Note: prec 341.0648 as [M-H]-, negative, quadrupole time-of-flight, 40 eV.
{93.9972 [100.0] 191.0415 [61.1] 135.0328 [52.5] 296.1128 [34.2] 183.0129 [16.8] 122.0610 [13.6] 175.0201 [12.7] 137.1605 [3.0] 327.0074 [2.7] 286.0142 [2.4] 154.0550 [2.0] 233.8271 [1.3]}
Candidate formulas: C11H11FN6O6 (-1.0 ppm), C7H15F4N4O5P (+1.3 ppm), C12H12F2N6O2S (+3.0 ppm), C14H18N2O4S2 (+3.7 ppm), C15H15FO8 (-8.8 ppm); 108 CHNOPSFCl formulas within 10 ppm
Empirical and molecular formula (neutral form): C14H18N2O4S2
Q: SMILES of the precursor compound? CNS(=O)(=O)c1cc(C(=O)N(C)Cc2sccc2C)c(C)o1
